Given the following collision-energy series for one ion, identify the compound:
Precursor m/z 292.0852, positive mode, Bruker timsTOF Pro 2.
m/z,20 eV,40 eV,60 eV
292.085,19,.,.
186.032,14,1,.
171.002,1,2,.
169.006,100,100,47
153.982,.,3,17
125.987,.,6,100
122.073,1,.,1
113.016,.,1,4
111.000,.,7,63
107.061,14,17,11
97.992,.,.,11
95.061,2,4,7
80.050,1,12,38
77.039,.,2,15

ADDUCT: [M+H]+
FRAGMENTS: 186.032 C8H9ClNO2+; 169.006 C8H6ClO2+; 111.000 C6H4Cl+; 107.061 C6H7N2+; 97.992 C5H3Cl+; 80.050 C5H6N+; 77.039 C6H5+
FORMULA: C14H14ClN3O2
NAME: 5-(4-CHLORO-2-METHOXYBENZOYL)-4,5,6,7-TETRAHYDRO-1H-IMIDAZO[4,5-C]PYRIDINE
SMILES: COc1cc(Cl)ccc1C(=O)N1CCc2nc[nH]c2C1
